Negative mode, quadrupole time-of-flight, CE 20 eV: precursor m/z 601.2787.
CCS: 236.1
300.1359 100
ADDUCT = [2M-H]-
FORMULA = C16H19N3O3
FRAGMENTS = 300.1359 C16H18N3O3-
RDBE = 9
